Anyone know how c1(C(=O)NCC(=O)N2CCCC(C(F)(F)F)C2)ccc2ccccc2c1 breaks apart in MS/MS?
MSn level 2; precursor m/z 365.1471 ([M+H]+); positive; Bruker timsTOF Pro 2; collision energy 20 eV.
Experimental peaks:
strong (>30%): 154.0844 [C6H11F3N+] 155.0497 [C11H7O+] 212.0711 [C13H10NO2+]
medium (5-30%): 184.0759 [C12H10NO+]
weak (<5%): 365.1462 [C19H20F3N2O2+]
